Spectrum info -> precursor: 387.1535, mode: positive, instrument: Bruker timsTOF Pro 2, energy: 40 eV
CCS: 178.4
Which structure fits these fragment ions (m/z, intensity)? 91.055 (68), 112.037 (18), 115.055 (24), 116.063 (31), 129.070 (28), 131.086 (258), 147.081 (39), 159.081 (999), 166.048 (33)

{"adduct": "[M+H]+", "neutral_mass": "386.1453", "formula": "C18H21F3N2O4", "rdbe": "8", "groups": "carboxylic acid, amide, lactam, benzene ring, trifluoromethyl", "smiles": "Cc1cccc(CC(CNC(=O)C2CC(=O)N(CC(F)(F)F)C2)C(=O)O)c1"}
